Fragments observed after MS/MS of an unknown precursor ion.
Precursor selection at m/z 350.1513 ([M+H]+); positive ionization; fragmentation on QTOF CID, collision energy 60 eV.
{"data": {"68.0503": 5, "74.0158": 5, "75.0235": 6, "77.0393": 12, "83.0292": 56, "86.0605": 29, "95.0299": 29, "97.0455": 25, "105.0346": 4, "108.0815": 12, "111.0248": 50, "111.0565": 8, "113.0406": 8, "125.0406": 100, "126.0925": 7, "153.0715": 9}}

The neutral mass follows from [M+H]+ as 350.1513 - 1.0073 = 349.1440 Da.
Taking C17H20FN3O4 from the 61 candidates at 10 ppm (+0.7 ppm error, RDBE 9).
Main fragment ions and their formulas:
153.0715 C9H10FO+, loss of C8H11N3O3
126.0925 C7H12NO+, loss of C10H9FN2O3
125.0406 C7H6FO+, loss of C10H15N3O3
113.0406 C6H6FO+, loss of C11H15N3O3
111.0248 C6H4FO+, loss of C11H17N3O3
97.0455 C6H6F+, loss of C11H15N3O4
95.0299 C6H4F+, loss of C11H17N3O4
86.0605 C4H8NO+, loss of C13H13FN2O3
83.0292 C5H4F+, loss of C12H17N3O4
Each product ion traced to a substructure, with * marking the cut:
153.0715 *C(CC)Oc1ccccc1F
125.0406 *C(*)Oc1ccccc1F
113.0406 *Oc1ccccc1F
111.0248 *Oc1ccccc1F
Record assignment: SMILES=CCC(Oc1ccccc1F)C(=O)N1CC(O)CC1c1nc(C)no1; formula=C17H20FN3O4
